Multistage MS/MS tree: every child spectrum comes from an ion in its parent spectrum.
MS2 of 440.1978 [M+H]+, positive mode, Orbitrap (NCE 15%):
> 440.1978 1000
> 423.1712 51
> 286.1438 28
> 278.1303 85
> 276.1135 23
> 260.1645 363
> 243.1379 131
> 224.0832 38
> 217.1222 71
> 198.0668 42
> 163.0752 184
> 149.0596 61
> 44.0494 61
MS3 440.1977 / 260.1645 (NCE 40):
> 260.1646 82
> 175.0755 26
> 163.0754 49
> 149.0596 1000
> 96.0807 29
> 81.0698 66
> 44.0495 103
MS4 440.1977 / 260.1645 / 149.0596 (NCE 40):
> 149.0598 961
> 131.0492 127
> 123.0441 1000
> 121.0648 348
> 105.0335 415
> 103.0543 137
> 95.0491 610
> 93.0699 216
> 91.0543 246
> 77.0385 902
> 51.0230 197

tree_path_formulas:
C24H27FN3O4+, minus C8H5FN2O2 gives C16H22NO2+, minus C7H13N gives C9H9O2+
formula	C24H26FN3O4
smiles	CC1c2cc3c(cc2C2(CCCC2)CN1C(=O)Nc1ccc(F)c(C(N)=O)c1)OCCO3
